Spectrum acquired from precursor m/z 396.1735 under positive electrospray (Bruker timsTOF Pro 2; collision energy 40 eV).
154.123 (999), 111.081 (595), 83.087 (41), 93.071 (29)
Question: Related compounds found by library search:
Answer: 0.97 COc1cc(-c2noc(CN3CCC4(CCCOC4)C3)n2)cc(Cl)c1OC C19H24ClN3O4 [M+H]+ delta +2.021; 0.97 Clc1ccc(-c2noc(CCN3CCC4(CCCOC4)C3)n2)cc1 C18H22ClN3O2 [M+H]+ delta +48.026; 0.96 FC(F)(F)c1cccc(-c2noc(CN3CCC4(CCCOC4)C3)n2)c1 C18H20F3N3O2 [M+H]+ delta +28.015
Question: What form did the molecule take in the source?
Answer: [M+H]+
Question: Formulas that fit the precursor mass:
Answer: C19H23F2N3O4 (+1.4 ppm), C15H25N9S2 (-3.1 ppm), C20H22ClN7 (+9.4 ppm); 98 CHNOPSFCl formulas within 10 ppm
Question: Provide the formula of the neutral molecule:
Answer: C19H23F2N3O4
Question: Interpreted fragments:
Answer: 154.123 C9H16NO+; 111.081 C7H11O+; 83.087 C6H11+
Question: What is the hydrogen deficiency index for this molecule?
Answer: 9
Question: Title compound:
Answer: 2-({3-[4-(difluoromethoxy)-3-methoxyphenyl]-1,2,4-oxadiazol-5-yl}methyl)-7-oxa-2-azaspiro[4.5]decane
Question: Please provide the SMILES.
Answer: COc1cc(-c2noc(CN3CCC4(CCCOC4)C3)n2)ccc1OC(F)F
